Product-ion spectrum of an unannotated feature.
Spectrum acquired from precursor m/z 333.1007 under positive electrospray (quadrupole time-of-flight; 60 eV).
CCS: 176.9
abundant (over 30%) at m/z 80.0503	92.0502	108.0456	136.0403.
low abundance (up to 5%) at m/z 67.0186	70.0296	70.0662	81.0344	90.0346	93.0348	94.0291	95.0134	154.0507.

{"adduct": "[M+H]+", "formula": "C17H17ClN2O3", "smiles": "Cc1cc(=O)c(C(=O)N2CCC(Oc3cccc(Cl)c3)C2)c[nH]1", "name": "5-[3-(3-chlorophenoxy)pyrrolidine-1-carbonyl]-2-methyl-1,4-dihydropyridin-4-one"}
